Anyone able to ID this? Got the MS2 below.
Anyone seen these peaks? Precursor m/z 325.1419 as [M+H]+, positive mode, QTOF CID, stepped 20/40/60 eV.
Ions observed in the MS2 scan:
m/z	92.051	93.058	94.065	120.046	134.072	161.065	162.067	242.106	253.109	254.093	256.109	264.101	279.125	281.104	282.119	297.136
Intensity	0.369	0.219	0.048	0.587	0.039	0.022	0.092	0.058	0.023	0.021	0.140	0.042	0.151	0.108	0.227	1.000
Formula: C16H16N6O2
Smiles: COc1ccc(NC(=O)c2ccc(C)nc2)cc1-n1nnnc1C
